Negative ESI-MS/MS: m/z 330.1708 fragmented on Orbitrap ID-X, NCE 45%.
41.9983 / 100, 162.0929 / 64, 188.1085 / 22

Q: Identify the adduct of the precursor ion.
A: [M-H]-
Q: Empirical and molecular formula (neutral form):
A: C19H25NO4
Q: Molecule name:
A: 8-[2-(propan-2-yl)benzamido]-5-oxaspiro[3.5]nonane-2-carboxylic acid
Q: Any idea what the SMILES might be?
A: CC(C)c1ccccc1C(=O)NC1CCOC2(C1)CC(C(=O)O)C2
